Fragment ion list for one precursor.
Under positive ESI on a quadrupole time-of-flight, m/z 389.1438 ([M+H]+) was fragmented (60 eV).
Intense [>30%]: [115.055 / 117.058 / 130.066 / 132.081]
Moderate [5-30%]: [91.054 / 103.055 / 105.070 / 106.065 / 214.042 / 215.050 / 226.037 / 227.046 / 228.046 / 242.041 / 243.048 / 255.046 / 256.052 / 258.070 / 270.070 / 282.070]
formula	C22H20N4OS
smiles	c12ncnc(N3CCCC3c3cccnc3)c1c(-c1ccc(OC)cc1)cs2
